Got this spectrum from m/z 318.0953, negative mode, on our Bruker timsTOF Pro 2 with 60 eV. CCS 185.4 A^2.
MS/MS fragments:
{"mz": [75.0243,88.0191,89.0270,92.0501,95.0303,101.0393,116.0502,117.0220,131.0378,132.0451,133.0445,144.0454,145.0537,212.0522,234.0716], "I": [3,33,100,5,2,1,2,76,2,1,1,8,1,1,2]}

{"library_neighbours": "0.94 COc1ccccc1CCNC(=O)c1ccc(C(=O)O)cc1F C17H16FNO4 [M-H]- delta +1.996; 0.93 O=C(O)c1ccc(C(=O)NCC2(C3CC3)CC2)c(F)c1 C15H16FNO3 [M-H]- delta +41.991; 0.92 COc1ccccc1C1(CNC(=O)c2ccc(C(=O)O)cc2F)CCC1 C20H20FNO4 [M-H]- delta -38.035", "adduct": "[M-H]-", "formula": "C17H15F2NO3", "smiles": "O=C(O)c1ccc(C(=O)NCCCc2cccc(F)c2)c(F)c1"}
